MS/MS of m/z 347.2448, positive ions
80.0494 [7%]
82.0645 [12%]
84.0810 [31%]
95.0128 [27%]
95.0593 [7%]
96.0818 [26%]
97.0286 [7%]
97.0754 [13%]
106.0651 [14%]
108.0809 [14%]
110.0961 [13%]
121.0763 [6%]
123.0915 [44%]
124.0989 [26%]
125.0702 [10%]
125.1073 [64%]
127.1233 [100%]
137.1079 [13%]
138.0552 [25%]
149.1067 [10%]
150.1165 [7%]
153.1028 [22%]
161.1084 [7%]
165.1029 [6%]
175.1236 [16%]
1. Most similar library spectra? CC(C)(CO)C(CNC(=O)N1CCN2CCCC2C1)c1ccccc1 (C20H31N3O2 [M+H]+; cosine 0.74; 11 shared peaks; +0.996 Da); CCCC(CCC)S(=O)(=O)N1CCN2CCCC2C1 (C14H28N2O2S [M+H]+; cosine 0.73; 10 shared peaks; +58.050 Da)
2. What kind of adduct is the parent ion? [M+H]+
3. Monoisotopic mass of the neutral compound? 346.2369
4. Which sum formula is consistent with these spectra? C19H30N4O2
5. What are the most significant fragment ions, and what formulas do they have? 127.1233 C7H15N2+, 125.1073 C7H13N2+, 123.0915 C7H11N2+
6. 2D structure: O=C(C1CC1C(=O)N1CCN2CCCC2C1)N1CCN2CCCC2C1
7. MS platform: Bruker timsTOF Pro 2
8. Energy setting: 60 eV
9. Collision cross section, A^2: 185.3
